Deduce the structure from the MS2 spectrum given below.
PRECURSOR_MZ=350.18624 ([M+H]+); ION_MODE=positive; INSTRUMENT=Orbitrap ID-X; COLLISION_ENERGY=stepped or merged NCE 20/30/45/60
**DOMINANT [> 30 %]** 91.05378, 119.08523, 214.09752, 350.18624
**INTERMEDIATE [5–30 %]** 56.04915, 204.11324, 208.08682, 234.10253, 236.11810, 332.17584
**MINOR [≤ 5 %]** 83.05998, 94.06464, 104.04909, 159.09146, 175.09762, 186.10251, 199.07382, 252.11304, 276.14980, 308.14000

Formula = C21H23N3O2
Groups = amide, benzene ring, pyrazole
Smiles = Cc1c(NC(=O)C(C)(C)c2ccccc2)c(=O)n(-c2ccccc2)n1C
